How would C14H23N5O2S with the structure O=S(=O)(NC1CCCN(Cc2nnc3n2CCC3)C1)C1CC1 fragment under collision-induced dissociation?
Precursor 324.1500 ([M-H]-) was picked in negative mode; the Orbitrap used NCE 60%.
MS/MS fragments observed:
41.014 | 184; 63.962 | 815; 64.970 | 1000; 79.980 | 143; 105.001 | 629; 108.056 | 140; 120.012 | 652; 152.028 | 128; 203.086 | 58; 284.118 | 107; 324.149 | 167
